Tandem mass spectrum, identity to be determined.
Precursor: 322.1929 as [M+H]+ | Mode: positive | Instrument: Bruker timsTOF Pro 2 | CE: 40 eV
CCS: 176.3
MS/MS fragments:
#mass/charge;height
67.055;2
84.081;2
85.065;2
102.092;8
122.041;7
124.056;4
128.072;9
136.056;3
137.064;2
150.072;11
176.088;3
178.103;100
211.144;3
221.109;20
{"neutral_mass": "321.1853", "precursor_ion": "C17H25FN3O2+", "formula": "C17H24FN3O2", "groups": "alcohol, aniline nitrogen, urea, benzene ring, piperidine, pyrrolidine, aryl fluoride", "smiles": "O=C(NC1CCCN(c2ccccc2F)C1)N1CCC(CO)C1"}
